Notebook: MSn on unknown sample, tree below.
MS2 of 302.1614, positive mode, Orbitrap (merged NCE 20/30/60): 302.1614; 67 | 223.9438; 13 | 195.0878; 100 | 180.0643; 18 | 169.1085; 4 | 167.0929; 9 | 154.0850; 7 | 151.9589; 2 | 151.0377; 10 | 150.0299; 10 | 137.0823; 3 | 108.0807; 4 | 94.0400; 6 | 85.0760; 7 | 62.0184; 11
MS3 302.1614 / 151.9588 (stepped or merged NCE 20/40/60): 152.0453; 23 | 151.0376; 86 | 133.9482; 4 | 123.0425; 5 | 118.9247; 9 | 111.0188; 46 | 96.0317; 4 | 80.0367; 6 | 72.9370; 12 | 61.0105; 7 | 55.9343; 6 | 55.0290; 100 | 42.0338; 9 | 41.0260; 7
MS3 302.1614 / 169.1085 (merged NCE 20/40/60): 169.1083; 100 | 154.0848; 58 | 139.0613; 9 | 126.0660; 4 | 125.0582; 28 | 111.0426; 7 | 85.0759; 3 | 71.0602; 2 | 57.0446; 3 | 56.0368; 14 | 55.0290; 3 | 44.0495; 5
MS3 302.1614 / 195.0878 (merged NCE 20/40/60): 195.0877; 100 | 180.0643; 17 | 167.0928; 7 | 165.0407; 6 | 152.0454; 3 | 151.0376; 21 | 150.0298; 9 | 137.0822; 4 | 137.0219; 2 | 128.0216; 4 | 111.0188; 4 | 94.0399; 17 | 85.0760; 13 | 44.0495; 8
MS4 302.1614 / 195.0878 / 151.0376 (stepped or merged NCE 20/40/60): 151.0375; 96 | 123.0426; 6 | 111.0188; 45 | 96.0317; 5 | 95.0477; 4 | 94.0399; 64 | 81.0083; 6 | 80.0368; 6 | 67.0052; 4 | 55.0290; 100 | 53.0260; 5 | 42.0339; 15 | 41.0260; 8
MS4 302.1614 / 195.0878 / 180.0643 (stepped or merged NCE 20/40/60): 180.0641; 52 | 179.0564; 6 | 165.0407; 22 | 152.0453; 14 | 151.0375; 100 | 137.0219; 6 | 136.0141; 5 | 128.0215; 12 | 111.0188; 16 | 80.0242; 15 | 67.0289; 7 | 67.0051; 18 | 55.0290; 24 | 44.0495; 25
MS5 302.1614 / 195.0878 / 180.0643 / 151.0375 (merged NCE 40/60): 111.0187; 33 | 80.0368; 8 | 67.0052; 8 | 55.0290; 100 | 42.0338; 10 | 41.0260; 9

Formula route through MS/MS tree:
C15H20N5O2+, minus C8H7NO gives C7H13N4O+
C15H20N5O2+, minus C7H9N gives C8H11N4O2+, minus C2H6N gives C6H5N3O2+
C15H20N5O2+, minus C7H9N gives C8H11N4O2+, minus CH3 gives C7H8N4O2+, minus CH3N gives C6H5N3O2+
Which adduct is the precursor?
[M+H]+
Give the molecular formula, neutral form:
C15H19N5O2
Identify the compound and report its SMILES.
COc1ncc(NC(=O)Nc2cccc(C)c2)c(N(C)C)n1
